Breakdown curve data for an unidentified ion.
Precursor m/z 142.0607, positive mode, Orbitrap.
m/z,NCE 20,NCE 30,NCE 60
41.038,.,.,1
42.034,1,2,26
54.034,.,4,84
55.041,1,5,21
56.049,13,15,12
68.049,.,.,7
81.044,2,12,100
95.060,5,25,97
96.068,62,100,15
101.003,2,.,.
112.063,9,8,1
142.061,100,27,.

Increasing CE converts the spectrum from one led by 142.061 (C5H8N3O2+) to one led by 81.044 (C4H5N2+).
How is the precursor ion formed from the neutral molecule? [M+H]+. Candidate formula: C5H7N3O2. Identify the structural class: Azoles / Imidazoles. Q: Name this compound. dimetridazole. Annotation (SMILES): Cc1ncc([N+](=O)[O-])n1C.
